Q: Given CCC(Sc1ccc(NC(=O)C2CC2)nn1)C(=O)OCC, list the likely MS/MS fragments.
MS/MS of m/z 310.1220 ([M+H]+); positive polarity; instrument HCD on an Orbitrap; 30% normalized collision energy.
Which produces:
69.0333 14 C4H5O+
168.0590 26 C7H10N3S+
169.0429 2 C7H9N2OS+
196.0540 44 C8H10N3OS+
236.0854 100 C11H14N3OS+
242.0960 41 C10H16N3O2S+
264.0804 63 C12H14N3O2S+
310.1221 12 C14H20N3O3S+
